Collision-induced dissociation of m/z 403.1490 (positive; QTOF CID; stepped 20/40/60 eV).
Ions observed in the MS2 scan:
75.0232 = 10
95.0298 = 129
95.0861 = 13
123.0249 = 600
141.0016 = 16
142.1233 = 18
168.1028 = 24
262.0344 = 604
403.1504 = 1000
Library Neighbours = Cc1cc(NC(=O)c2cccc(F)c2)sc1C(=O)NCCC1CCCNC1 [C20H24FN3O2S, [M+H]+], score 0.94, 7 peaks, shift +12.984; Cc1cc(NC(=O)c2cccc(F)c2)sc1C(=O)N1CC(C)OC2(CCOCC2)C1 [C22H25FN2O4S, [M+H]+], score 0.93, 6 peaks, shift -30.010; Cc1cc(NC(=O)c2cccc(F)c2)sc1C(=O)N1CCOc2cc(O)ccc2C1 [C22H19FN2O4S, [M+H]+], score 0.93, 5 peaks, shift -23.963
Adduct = [M+H]+
Neutral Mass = 402.1413
Candidate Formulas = C13H25ClF2N6O2S (+0.2 ppm), C21H23FN2O3S (+0.9 ppm), C13H22N8O5S (-4.1 ppm), C14H26ClF2N4O3P (+4.5 ppm), C19H27ClO7 (-7.0 ppm); 159 CHNOPSFCl formulas within 10 ppm
Formula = C21H23FN2O3S
Smiles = Cc1cc(NC(=O)c2cccc(F)c2)sc1C(=O)N1CC(C2CCOCC2)C1
